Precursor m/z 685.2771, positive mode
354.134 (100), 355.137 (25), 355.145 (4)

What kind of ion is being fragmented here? [2M+Na]+
Formula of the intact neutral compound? C16H18FN5O2
Calculate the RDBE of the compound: 10
Instrument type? Bruker timsTOF Pro 2
Collision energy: 40 eV
Collision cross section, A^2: 252.7
